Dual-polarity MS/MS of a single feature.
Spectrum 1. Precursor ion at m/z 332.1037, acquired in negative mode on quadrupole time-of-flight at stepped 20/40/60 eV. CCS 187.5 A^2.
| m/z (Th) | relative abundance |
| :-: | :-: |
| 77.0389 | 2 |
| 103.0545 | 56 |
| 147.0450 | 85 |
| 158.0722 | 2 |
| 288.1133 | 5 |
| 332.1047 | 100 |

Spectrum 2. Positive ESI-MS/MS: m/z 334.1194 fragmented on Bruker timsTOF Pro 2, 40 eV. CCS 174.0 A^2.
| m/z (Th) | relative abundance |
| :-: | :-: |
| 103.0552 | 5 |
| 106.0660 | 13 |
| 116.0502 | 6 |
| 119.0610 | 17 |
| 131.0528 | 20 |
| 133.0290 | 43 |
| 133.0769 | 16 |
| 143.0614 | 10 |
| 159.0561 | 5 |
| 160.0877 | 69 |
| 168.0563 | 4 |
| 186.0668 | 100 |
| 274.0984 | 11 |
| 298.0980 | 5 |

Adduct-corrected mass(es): 333.1110 from 332.1037 as [M-H]-, 333.1121 from 334.1194 as [M+H]+.
formula	C19H15N3O3
fragments	from the [M+H]+ precursor, 274.0984 C17H12N3O+, 186.0668 C10H8N3O+, 160.0877 C9H10N3+, 143.0614 C9H7N2+, 133.0290 C8H5O2+
smiles	O=C(CC1OC(=O)c2ccccc21)Nc1ccnn1-c1ccccc1
